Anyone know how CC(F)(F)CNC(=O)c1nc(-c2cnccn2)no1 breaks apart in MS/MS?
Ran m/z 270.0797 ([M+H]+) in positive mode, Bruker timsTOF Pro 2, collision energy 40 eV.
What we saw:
79.030; 67 | 94.039; 5 | 94.042; 22 | 102.035; 14 | 121.050; 100 | 121.068; 18 | 125.026; 16 | 149.046; 17
